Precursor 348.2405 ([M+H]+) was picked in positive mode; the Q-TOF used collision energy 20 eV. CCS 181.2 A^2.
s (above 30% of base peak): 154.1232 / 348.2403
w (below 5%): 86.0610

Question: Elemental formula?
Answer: C18H29N5O2
Question: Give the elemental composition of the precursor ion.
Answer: C18H30N5O2+
Question: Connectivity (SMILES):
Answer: O=C(C1COCCN1C1CCCC1)N1CCC(Cn2cncn2)CC1
